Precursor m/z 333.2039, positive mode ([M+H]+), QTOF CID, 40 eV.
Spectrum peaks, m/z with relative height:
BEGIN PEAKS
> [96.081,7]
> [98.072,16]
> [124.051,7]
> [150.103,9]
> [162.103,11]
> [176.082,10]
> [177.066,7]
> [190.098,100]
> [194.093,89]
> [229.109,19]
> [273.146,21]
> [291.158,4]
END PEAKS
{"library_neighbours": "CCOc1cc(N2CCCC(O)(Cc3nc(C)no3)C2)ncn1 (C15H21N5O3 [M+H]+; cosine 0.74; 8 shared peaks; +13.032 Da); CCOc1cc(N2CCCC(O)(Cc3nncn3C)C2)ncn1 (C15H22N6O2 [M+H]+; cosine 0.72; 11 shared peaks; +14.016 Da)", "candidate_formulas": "C16H24N6O2 (+1.7 ppm), C13H25FN6O3 (-1.8 ppm), C11H24F4N6O (+5.6 ppm), C15H28N2O6 (+5.7 ppm), C16H26F6 (+8.3 ppm); 28 CHNOPSFCl formulas within 10 ppm", "formula": "C16H24N6O2", "fragments": "273.146 C13H17N6O+, 194.093 C9H12N3O2+, 190.098 C10H12N3O+, 177.066 C9H9N2O2+, 176.082 C9H10N3O+, 162.103 C9H12N3+, 150.103 C8H12N3+, 98.072 C4H8N3+", "smiles": "CC(C)Oc1cc(N2CCCC(O)(Cc3nncn3C)C2)ncn1"}
